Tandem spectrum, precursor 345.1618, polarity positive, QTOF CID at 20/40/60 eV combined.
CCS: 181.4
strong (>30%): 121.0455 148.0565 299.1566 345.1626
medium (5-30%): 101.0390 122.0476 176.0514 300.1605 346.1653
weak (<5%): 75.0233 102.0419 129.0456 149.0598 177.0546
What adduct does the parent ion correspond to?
[M+H]+
Which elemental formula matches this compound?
C19H21FN2O3
Compound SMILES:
O=C(O)C1CC2CCCCC2N1Cc1coc(-c2cccc(F)c2)n1
What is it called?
1-{[2-(3-fluorophenyl)-1,3-oxazol-4-yl]methyl}-octahydro-1H-indole-2-carboxylic acid
